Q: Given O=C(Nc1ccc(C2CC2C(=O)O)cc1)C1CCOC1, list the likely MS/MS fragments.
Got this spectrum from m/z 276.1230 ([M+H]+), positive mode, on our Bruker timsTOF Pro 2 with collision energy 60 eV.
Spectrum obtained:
[
171.066,7.3;
144.080,11.5;
134.059,5.6;
132.083,13.8 (C9H10N+);
131.075,9.4 (C9H9N+);
130.066,63.1 (C9H8N+);
119.076,5.5 (C8H9N+);
117.070,19.8 (C9H9+);
117.058,30.6 (C8H7N+);
116.063,10.6 (C9H8+);
115.055,100.0 (C9H7+);
104.051,5.4 (C7H6N+);
103.055,32.1 (C8H7+);
93.057,17.3 (C6H7N+);
91.055,34.0 (C7H7+);
89.037,5.8;
79.054,30.1 (C6H7+);
77.039,40.6 (C6H5+)
]
CCS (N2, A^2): 172.1
